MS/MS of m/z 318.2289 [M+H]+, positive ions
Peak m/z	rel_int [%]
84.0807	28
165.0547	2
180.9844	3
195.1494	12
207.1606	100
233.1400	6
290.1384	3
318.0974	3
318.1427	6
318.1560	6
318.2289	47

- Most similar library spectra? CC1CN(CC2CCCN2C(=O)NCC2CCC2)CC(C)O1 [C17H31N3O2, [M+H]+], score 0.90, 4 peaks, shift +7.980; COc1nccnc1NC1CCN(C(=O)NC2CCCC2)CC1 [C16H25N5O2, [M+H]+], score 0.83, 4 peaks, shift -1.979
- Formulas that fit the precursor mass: C17H27N5O (+0.2 ppm), C17H35NS2 (+1.7 ppm), C16H31NO5 (+4.4 ppm); 5 CHNOPSFCl formulas within 5 ppm
- Molecular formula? C17H27N5O
- Fragmentation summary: 207.1606 C11H19N4+; 195.1494 C11H19N2O+; 84.0807 C5H10N+
- Substructures: urea; piperidine; pyrimidine
- Substance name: N-cyclopentyl-3-[methyl(5-methylpyrimidin-2-yl)amino]piperidine-1-carboxamide
- What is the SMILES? Cc1cnc(N(C)C2CCCN(C(=O)NC3CCCC3)C2)nc1
- Which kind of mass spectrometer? Orbitrap ID-X
- Energy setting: 20% (normalized)
